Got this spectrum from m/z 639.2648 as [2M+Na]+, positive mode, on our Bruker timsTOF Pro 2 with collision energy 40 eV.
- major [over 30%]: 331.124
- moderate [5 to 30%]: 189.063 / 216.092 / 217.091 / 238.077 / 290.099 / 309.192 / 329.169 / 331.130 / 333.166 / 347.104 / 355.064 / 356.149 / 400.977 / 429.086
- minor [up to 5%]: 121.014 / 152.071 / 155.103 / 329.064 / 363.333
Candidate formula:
C15H20N2O5
Annotate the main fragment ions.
189.063 C8H10N2NaO2+; 152.071 C8H10NO2+
Any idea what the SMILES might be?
c1cc(NC(=O)CC(C)(C)CC(=O)O)ccc1NC(=O)OC
